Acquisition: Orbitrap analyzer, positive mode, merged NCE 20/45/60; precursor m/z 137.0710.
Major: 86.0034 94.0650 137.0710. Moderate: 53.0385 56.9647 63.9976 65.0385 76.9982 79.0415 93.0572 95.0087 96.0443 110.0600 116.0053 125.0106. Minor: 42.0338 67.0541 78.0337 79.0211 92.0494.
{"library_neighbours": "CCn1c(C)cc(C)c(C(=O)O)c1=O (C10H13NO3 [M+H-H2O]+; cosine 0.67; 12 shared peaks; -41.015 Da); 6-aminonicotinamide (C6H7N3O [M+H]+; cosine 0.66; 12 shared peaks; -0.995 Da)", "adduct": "[M]+", "formula": "C7H9N2O+", "fragments": "94.0650 C6H8N+; 93.0572 C6H7N+; 79.0415 C5H5N+", "class": "Pyridines and derivatives / Pyridinecarboxylic acids and derivatives", "np_class": "Alkaloids / Nicotinic acid alkaloids / Pyridine alkaloids", "name": "1-methylnicotinamide", "smiles": "C[n+]1cccc(C(N)=O)c1", "main_genus": "Homo"}
